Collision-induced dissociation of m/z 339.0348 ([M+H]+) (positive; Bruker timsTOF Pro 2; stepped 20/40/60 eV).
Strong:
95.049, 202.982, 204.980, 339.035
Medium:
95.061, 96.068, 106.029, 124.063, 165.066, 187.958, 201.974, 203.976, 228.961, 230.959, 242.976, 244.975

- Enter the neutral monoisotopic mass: 338.0266
- Assign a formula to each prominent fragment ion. 242.976 C8H8BrN2O2+, 228.961 C7H6BrN2O2+, 202.982 C6H8BrN2O+, 187.958 C5H5BrN2O+, 165.066 C8H9N2O2+, 124.063 C6H8N2O+, 95.061 C5H7N2+, 95.049 C6H7O+
- Assignment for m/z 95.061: C5H7N2+
- Which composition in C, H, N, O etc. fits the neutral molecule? C14H15BrN2O3
- Give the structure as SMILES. c1cc(CCC(=O)Nc2cc(Br)c(=O)n(C)c2)oc1C
